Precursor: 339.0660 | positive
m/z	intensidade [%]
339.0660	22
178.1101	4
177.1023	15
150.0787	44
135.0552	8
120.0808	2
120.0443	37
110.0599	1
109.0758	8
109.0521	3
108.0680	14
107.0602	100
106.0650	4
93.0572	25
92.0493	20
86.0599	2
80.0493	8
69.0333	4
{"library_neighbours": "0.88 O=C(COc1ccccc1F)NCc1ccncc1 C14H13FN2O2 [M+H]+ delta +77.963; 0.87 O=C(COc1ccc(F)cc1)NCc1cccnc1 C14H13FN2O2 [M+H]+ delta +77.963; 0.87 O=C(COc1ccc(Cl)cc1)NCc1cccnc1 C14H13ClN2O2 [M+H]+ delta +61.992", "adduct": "[M+H]+", "candidate_formulas": "C10H21F2O4PS2 (+0.1 ppm), C16H16Cl2N2O2 (-0.5 ppm), C12H19O7PS (-0.6 ppm), C10H17ClF2O8 (+2.1 ppm), C20H12F2OS (+3.1 ppm); 61 CHNOPSFCl formulas within 5 ppm", "formula": "C16H16Cl2N2O2", "fragments": "150.0787 C8H10N2O+, 120.0443 C7H6NO+, 107.0602 C6H7N2+, 93.0572 C6H7N+, 92.0493 C6H6N+", "smiles": "O=C(CCCOc1ccc(Cl)cc1Cl)NCc1ccncc1", "name": "4-(2,4-dichlorophenoxy)-N-(pyridin-4-ylmethyl)butanamide", "instrument": "Orbitrap ID-X", "collision_energy": "NCE 45%"}
